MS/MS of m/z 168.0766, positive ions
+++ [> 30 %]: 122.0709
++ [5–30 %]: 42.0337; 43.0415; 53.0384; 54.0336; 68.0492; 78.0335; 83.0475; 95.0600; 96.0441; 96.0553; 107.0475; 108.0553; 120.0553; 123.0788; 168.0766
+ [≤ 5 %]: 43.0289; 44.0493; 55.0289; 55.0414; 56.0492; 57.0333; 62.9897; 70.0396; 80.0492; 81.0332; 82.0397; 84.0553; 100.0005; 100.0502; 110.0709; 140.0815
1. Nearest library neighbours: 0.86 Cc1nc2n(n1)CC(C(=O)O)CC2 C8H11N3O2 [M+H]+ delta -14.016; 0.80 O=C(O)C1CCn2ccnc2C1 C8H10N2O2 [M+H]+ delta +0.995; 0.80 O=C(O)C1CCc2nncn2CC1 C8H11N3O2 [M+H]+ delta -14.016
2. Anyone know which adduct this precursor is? [M+H]+
3. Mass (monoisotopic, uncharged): 167.0695
4. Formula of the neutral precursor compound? C7H9N3O2
5. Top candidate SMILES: O=C(O)C1CCCc2ncnn21
6. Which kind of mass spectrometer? Orbitrap ID-X
7. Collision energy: NCE 60
